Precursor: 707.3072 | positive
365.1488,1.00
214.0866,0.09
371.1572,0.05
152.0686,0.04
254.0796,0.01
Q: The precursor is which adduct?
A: [2M+Na]+
Q: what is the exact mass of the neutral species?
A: 342.1580
Q: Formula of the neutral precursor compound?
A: C19H22N2O4
Q: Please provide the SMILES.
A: O=C(O)C1CCCN(C(=O)CCCc2ncc(-c3ccccc3)o2)C1
Q: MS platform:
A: Bruker timsTOF Pro 2
Q: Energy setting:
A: 60 eV
Q: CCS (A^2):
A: 258.5
